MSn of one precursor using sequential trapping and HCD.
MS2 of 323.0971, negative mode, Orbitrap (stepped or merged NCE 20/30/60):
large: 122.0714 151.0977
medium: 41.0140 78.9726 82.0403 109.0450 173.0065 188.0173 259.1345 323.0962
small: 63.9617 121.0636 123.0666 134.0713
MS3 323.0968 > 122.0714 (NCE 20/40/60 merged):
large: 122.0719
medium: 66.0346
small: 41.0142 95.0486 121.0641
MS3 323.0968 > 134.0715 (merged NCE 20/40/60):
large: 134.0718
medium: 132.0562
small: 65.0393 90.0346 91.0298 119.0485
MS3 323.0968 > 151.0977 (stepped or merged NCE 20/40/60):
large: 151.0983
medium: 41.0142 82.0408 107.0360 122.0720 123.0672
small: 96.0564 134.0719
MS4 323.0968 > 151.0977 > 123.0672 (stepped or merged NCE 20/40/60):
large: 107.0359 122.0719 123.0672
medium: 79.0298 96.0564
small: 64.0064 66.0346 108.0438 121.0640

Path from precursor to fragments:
C14H16FN4O2S- -(C8H8FNO2S)-> C6H8N3-
C14H16FN4O2S- -(C7H8FNO2S)-> C7H8N3-
1. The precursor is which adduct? [M-H]-
2. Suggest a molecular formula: C14H17FN4O2S
3. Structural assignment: Cc1nc(C2CCCN2S(=O)(=O)Cc2cccc(F)c2)n[nH]1
4. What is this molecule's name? 3-{1-[(3-FLUOROPHENYL)METHANESULFONYL]PYRROLIDIN-2-YL}-5-METHYL-4H-1,2,4-TRIAZOLE
